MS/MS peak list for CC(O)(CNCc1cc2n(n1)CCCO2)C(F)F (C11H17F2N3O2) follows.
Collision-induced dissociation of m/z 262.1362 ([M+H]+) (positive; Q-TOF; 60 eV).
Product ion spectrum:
INTENSE (>30%): 137.071 [C7H9N2O+]. MODERATE (5-30%): 67.018	71.061	80.014	97.040. FAINT (<5%): 80.050	109.040.
